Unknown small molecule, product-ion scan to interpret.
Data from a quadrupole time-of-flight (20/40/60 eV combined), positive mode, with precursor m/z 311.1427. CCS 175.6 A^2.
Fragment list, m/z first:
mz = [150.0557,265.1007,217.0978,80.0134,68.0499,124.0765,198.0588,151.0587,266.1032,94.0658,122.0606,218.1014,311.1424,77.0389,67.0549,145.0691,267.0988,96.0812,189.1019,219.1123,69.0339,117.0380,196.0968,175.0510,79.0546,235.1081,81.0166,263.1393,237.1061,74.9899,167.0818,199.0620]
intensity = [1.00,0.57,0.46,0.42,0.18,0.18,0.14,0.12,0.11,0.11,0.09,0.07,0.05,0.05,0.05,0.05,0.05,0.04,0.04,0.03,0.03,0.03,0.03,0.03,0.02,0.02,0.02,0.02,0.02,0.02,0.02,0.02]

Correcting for [M+H]+, the parent compound comes out at 311.1427 - 1.0073 = 310.1354 Da.
Elemental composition C15H22N2O3S (+1.0 ppm, RDBE 6), picked from 38 formulas within 10 ppm.
Interpretation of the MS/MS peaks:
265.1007 C13H17N2O2S+, loss of ethanol (C2H6O)
217.0978 C12H13N2O2+, loss of C3H10OS
150.0557 C8H8NO2+, loss of C7H15NOS
80.0134 C4H2NO+, loss of C11H21NO2S
68.0499 C4H6N+, loss of C11H17NO3S
Verdict: CCOC1CC(NC(=O)c2onc3c2CCCC3)C1SC (formula C15H22N2O3S).
